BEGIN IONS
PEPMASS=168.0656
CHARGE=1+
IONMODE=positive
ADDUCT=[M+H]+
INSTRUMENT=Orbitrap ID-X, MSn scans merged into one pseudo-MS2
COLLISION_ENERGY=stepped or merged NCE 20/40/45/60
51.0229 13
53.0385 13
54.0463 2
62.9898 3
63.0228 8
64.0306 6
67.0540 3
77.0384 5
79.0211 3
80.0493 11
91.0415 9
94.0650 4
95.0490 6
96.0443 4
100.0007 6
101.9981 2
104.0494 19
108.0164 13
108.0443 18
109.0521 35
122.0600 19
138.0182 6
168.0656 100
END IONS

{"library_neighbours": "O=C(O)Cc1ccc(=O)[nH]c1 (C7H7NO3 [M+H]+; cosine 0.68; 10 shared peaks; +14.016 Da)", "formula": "C8H9NO3", "fragments": "122.0600 C7H8NO+; 109.0521 C6H7NO+; 108.0443 C6H6NO+; 104.0494 C7H6N+; 80.0493 C5H6N+", "smiles": "[nH]1cc(CCC(=O)O)ccc1=O"}
